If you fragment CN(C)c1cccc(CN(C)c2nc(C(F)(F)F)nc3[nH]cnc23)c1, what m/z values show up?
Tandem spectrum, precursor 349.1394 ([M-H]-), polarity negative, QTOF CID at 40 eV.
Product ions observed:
+++, 30-100%: 186.016 214.034 [C7H3F3N5-] 215.042
++, 5-30%: 117.021 [C5HN4-] 187.024 [C6H2F3N4-] 319.100 333.108 [C15H12F3N6-] 349.140 [C16H16F3N6-]
CCS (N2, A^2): 178.0
